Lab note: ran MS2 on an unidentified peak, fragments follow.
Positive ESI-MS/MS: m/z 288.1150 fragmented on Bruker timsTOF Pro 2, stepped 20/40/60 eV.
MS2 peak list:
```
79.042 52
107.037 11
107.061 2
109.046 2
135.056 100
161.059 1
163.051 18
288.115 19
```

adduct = [M+H]+
neutral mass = 287.1070
precursor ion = C15H15FN3O2+
fragments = 163.051 C8H7N2O2+, 107.037 C6H5NO+, 79.042 C5H5N+
diagnostic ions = 109.046 = fluorobenzyl
formula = C15H14FN3O2
groups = amide; benzene ring; pyridine; aryl fluoride
smiles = O=C(CNC(=O)c1ccncc1)NCc1cccc(F)c1
